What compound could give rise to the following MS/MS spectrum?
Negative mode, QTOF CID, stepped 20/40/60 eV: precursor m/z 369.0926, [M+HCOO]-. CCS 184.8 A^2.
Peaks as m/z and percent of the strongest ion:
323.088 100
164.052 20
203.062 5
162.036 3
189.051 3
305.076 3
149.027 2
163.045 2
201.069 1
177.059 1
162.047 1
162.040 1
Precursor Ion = C16H18FN2O5S-
Fragments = 323.088 C15H16FN2O3S-; 164.052 C9H7FNO-; 162.036 C9H5FNO-
Formula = C15H17FN2O3S
Rdbe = 8
Groups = amide; lactam; alcohol; thioether; benzene ring; aryl fluoride
Smiles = c12cc(F)c(C(=O)NCC3(O)CCSC3)cc1CCC(=O)N2
